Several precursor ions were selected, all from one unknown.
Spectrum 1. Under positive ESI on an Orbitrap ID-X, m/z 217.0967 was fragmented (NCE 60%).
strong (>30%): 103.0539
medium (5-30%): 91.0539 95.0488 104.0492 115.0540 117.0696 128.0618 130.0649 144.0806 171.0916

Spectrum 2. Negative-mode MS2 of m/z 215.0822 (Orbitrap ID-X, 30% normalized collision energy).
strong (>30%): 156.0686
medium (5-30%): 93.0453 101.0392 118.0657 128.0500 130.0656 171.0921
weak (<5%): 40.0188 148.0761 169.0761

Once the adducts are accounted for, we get 216.0894 from 217.0967 as [M+H]+, 216.0895 from 215.0822 as [M-H]-.
Assigned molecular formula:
C12H12N2O2
What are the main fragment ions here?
from the [M+H]+ precursor, 171.0916 C11H11N2+
Name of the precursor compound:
2-(3-methyl-4-phenyl-1H-pyrazol-1-yl)acetic acid
Report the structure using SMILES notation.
O=C(O)Cn1cc(-c2ccccc2)c(C)n1
